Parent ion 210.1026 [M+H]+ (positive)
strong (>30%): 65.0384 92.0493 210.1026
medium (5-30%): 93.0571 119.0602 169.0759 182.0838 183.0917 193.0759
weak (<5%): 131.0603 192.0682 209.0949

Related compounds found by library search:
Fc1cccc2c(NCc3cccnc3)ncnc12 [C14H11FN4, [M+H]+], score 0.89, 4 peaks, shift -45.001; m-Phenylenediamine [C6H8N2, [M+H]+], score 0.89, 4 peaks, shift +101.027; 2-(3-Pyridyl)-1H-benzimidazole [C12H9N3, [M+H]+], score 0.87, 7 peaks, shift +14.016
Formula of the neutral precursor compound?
C13H11N3
Label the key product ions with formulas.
193.0759 C13H9N2+, 192.0682 C13H8N2+, 119.0602 C7H7N2+, 93.0571 C6H7N+, 92.0493 C6H6N+
Assigned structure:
Nc1ccccc1-c1nc2ccccc2[nH]1
Instrument:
Orbitrap ID-X
CE:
NCE 60
